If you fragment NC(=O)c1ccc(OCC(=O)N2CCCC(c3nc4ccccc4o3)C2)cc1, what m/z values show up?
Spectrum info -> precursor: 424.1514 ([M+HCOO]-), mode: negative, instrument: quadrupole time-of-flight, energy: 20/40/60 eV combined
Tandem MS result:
(145.026, 555), (193.074, 1000), (339.108, 886)
